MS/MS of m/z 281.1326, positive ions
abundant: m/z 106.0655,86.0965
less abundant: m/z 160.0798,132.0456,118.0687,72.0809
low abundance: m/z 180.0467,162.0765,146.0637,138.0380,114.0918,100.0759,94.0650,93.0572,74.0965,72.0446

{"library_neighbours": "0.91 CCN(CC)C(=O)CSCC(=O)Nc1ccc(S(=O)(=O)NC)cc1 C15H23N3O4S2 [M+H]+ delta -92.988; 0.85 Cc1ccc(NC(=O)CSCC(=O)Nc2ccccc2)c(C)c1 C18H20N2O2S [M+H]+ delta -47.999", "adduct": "[M+H]+", "neutral_mass": "280.1245", "formula": "C14H20N2O2S", "fragments": "160.0798 C7H14NOS+, 106.0655 C7H8N+, 86.0965 C5H12N+", "smiles": "CCN(CC)C(=O)CSCC(=O)Nc1ccccc1", "name": "N,N-diethyl-2-{[(phenylcarbamoyl)methyl]sulfanyl}acetamide", "instrument": "Bruker timsTOF Pro 2", "collision_energy": "40 eV", "ccs": "166.1"}
